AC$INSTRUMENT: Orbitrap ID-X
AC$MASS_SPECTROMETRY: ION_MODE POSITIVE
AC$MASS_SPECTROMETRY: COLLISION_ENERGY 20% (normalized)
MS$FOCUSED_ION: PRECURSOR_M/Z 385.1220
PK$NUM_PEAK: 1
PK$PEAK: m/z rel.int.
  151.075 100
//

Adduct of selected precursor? [M+H]+. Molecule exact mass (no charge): 384.1144. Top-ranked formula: C20H20N2O4S. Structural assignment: c1cc(CNCc2csc(-c3ccc4c(c3)OCO4)n2)cc(OC)c1OC.
